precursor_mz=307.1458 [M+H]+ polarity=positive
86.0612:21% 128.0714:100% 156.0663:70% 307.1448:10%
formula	C16H19FN2O3
precursor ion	C16H20FN2O3+
fragments	156.0663 C7H10NO3+; 128.0714 C6H10NO2+; 86.0612 C4H8NO+
smiles	CC(=O)N1CCOCC1C(=O)Nc1ccc(C2CC2)c(F)c1
instrument	Bruker timsTOF Pro 2
collision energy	20 eV
ccs	165.8
